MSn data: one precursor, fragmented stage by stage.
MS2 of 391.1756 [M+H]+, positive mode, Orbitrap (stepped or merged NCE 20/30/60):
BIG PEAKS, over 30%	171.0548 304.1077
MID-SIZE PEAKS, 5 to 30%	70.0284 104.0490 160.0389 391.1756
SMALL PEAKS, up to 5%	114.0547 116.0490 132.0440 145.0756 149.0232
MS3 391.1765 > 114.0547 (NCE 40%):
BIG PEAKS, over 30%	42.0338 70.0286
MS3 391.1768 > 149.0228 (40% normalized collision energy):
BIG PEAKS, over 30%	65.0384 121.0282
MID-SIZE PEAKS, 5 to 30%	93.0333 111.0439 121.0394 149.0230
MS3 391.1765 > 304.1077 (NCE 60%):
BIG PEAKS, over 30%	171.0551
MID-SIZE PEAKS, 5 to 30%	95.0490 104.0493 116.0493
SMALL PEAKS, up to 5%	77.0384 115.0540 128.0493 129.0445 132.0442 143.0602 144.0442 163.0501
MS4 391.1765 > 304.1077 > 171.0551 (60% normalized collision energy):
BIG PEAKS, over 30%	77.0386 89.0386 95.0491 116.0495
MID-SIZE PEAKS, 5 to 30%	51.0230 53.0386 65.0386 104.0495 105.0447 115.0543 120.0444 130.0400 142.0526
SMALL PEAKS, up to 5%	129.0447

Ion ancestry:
C22H23N4O3+ -(C17H15N3O)-> C5H8NO2+
C22H23N4O3+ -(C4H9NO)-> C18H14N3O2+ -(C8H7NO)-> C10H7N2O+
formula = C22H22N4O3
smiles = Cc1c(NC(=O)c2cnn(-c3ccccc3)c2)cccc1C(=O)N1CCOCC1
